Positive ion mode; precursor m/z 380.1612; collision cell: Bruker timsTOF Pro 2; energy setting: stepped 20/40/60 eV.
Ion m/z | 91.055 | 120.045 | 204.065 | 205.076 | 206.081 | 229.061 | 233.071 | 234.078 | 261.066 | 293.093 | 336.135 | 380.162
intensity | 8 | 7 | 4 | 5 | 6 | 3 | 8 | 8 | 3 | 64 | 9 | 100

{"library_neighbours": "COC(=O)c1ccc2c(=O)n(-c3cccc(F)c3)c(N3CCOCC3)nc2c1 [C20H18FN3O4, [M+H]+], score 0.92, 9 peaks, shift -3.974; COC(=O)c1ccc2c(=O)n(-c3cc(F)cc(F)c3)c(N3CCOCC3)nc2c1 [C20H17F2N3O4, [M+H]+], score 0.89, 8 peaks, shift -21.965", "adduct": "[M+H]+", "neutral_mass": "379.1532", "formula": "C21H21N3O4", "groups": "ester, methoxy, benzene ring, morpholine, pyrimidine", "smiles": "C1COCCN1c1nc2cc(C(=O)OC)ccc2c(=O)n1-c1cccc(C)c1"}
